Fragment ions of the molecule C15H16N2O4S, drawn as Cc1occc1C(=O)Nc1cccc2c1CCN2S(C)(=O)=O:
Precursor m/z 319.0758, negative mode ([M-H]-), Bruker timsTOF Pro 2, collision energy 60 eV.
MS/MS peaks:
81.0347 10 C5H5O-
130.0535 13 C8H6N2-
131.0620 100 C8H7N2-
141.0459 26 C9H5N2-
143.0626 4 C9H7N2-
157.0412 65 C9H5N2O-
167.0616 5 C11H7N2-
168.0685 3
169.0784 3 C11H9N2-
193.0772 3 C13H9N2-
195.0568 4 C12H7N2O-
196.0643 22
197.0717 12 C12H9N2O-
210.0802 4 C13H10N2O-
211.0884 15 C13H11N2O-
239.0828 35 C14H11N2O2-
CCS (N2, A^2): 173.8
